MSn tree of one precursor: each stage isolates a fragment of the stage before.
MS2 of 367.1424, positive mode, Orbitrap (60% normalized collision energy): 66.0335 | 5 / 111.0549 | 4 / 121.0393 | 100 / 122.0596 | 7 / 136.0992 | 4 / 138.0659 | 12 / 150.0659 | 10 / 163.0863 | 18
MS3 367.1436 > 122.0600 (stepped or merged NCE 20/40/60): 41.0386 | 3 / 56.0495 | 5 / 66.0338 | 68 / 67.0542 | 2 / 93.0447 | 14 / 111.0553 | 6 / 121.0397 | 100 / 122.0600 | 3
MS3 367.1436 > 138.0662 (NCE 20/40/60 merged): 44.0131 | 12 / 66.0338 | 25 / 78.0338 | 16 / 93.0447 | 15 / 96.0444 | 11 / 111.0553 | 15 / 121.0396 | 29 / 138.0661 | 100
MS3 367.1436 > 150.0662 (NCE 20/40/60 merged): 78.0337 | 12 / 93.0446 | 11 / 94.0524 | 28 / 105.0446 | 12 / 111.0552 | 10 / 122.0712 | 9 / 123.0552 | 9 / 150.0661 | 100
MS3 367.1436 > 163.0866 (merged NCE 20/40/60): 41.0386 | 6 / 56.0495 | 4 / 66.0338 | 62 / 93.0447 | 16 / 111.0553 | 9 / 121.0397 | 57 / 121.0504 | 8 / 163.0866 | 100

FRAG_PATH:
C16H23N4O4S+ -(C9H15N3O3S)-> C7H8NO+
C16H23N4O4S+ -(C9H15NO3S)-> C7H8N3O+
C16H23N4O4S+ -(C7H12N2O3S)-> C9H11N2O+
Question: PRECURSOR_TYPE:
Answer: [M+H]+
Question: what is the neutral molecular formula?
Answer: C16H22N4O4S
Question: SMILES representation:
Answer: CC(C)Nc1ccc(C(=O)N2CC3(C2)C(C(N)=O)CCS3(=O)=O)cn1
